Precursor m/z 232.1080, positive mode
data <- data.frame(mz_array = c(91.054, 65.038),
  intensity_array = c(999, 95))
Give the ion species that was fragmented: [M+H]+. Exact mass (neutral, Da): 231.1008. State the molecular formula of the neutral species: C12H13N3O2. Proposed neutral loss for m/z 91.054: C5H7N3O2. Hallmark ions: 91.054 = benzyl/tropylium. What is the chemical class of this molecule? Benzenoids > Benzene and substituted derivatives. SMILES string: Cc1cc(C(=O)NNCc2ccccc2)no1. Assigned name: isocarboxazid. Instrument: Orbitrap ID-X. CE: NCE 60.
